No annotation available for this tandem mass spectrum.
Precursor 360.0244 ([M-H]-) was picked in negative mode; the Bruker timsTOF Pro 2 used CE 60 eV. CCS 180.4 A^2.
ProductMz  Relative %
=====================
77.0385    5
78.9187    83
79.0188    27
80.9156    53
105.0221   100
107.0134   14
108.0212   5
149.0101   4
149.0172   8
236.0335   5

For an [M-H]- ion, the uncharged species has mass 360.0244 + 1.0073 = 361.0317 Da.
Allowing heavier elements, C17H16BrNO3 fits at +0.9 ppm (RDBE 10).
Annotated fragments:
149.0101 C7H3NO3-, loss of C10H12Br
108.0212 C6H4O2-, loss of C11H11BrNO
107.0134 C6H3O2-, loss of C11H12BrNO
105.0221 C6H3NO-, loss of C11H12BrO2
79.0188 C5H3O-, loss of C12H12BrNO2
78.9187 Br-, loss of C17H15NO3; bromide
77.0385 C6H5-, loss of C11H10BrNO3
Spectrum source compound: CCc1cc(Br)ccc1NC(=O)c1ccc2c(c1)OCCO2, C17H16BrNO3.
